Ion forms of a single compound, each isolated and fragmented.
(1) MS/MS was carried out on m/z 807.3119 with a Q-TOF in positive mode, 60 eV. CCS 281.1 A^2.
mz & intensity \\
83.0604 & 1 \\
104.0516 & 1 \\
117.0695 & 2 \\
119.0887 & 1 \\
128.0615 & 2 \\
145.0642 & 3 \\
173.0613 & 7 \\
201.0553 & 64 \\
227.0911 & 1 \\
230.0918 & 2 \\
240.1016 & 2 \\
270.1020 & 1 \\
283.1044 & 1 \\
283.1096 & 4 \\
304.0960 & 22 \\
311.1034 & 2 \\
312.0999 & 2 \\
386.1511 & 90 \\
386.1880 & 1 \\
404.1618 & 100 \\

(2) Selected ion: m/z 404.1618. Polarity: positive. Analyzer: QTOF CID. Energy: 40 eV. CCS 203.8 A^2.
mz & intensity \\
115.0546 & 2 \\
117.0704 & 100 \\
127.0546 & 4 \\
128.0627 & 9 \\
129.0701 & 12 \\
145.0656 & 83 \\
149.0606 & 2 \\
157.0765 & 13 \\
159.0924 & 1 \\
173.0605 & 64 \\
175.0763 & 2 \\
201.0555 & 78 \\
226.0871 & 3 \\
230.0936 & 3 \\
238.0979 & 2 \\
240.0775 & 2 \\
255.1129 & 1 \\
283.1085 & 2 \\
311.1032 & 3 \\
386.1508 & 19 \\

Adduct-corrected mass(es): 403.1523 from 807.3119 as [2M+H]+; 403.1545 from 404.1618 as [M+H]+.
What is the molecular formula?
C23H21N3O4
Fragment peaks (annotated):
from the [2M+H]+ precursor, 404.1618 C23H22N3O4+; 386.1511 C23H20N3O3+; 201.0553 C12H9O3+
Putative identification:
N-(1,5-dimethyl-3-oxo-2-phenyl-2,3-dihydro-1H-pyrazol-4-yl)-6-ethyl-4-oxo-4H-chromene-2-carboxamide
Proposed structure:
CCc1ccc2oc(C(=O)Nc3c(C)n(C)n(-c4ccccc4)c3=O)cc(=O)c2c1
